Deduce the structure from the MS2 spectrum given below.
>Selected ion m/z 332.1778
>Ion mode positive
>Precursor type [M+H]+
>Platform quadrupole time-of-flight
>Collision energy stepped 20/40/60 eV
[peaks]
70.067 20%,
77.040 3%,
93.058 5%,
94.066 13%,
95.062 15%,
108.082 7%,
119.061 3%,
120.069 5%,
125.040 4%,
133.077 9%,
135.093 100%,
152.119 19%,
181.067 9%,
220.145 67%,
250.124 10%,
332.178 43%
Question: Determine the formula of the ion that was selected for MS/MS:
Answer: C18H23FN3O2+
Question: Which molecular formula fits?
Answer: C18H22FN3O2
Question: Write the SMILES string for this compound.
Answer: n1cc(C2CCCN2C(=O)CCCOc2cccc(F)c2)cn1C
